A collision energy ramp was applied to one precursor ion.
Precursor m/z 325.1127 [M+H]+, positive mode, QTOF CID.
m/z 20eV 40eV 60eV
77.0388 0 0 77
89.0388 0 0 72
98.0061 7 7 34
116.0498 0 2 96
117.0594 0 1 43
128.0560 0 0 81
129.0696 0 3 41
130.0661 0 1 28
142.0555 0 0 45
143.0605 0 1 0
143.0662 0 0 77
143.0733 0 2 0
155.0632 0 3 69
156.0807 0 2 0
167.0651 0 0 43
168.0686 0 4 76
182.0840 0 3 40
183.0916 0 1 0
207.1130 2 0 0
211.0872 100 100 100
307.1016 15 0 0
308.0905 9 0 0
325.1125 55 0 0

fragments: 307.1016 C17H15N4S+; 211.0872 C13H11N2O+; 182.0840 C12H10N2+; 168.0686 C11H8N2+; 98.0061 C4H4NS+; 77.0388 C6H5+
formula: C17H16N4OS
smiles: O=C(NCc1nccs1)c1cc(C2CC2)nn1-c1ccccc1
